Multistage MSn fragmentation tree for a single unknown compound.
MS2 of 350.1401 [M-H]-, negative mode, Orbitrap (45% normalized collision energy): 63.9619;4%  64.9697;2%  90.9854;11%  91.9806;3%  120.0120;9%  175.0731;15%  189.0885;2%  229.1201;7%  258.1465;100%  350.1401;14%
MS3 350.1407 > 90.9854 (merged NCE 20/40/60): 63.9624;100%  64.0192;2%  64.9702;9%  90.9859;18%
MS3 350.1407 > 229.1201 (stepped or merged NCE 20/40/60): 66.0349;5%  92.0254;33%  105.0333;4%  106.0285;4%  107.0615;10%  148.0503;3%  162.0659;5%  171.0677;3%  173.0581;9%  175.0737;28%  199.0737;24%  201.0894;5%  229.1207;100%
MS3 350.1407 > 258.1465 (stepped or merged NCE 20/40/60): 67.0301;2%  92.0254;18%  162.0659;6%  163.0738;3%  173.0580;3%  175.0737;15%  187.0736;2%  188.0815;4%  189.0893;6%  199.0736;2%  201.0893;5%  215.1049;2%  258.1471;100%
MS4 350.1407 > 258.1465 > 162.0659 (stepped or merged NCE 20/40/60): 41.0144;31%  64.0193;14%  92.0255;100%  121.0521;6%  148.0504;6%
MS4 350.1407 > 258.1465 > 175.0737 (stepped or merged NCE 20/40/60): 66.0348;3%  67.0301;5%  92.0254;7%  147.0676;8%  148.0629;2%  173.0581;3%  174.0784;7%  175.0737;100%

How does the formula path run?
C14H20N7O2S- -(C12H17N7)-> C2H3O2S-
C14H20N7O2S- -(C3H7NO2S)-> C11H13N6-
C14H20N7O2S- -(C2H4O2S)-> C12H16N7- -(C6H10N)-> C6H6N6-
C14H20N7O2S- -(C2H4O2S)-> C12H16N7- -(C5H9N)-> C7H7N6-
- Anyone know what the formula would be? C14H21N7O2S
- Structure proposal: Cn1c(-c2ccn[nH]2)nnc1N1CCC(N2CCCS2(=O)=O)CC1
